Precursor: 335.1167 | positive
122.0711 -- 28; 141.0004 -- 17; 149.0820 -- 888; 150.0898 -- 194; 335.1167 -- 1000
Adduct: [M+H]+
Formula: C15H18N4O3S
Groups: sulfonamide, benzene ring, imidazole, pyrazole
Smiles: CCOc1ccccc1S(=O)(=O)NCCn1ccn2nccc12
Instrument: Orbitrap ID-X
Collision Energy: NCE 20%
